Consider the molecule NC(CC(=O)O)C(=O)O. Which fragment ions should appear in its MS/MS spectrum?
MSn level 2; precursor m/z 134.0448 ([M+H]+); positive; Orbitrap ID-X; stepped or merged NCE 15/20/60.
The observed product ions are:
mz 43.0177, height 0.22, ion C2H3O+; mz 46.0287, height 0.20, ion CH4NO+; mz 74.0235, height 1.00, ion C2H4NO2+; mz 88.0393, height 0.78, ion C3H6NO2+; mz 116.0344, height 0.16, ion C4H6NO3+; mz 134.0452, height 0.16, ion C4H8NO4+
